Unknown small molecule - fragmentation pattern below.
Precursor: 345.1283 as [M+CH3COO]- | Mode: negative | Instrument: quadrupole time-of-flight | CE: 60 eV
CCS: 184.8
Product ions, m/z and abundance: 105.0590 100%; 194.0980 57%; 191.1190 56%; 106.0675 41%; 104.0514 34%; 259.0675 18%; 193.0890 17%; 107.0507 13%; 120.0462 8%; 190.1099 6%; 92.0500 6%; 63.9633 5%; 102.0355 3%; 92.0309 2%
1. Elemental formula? C16H18N2OS
2. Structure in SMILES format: c1ccncc1CCNC(=O)C1CC1c1ccc(C)s1
3. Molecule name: 2-(5-methylthiophen-2-yl)-N-[2-(pyridin-3-yl)ethyl]cyclopropane-1-carboxamide
